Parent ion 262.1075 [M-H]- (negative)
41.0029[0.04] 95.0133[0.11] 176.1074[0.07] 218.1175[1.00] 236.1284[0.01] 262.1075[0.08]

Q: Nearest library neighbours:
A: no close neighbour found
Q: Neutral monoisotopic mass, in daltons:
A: 263.1158
Q: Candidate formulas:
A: C8H18N5O3P (+0.2 ppm), C15H18FNS (+1.4 ppm), C14H17NO4 (-3.7 ppm); 8 CHNOPSFCl formulas within 5 ppm
Q: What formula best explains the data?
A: C14H17NO4
Q: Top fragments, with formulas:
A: 218.1175 C13H16NO2-; 176.1074 C11H14NO-; 95.0133 C5H3O2-
Q: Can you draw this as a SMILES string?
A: O=C(O)c1ccc(C(=O)N2CC3CCCCC3C2)o1
Q: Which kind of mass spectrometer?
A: Orbitrap ID-X
Q: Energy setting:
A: NCE 20
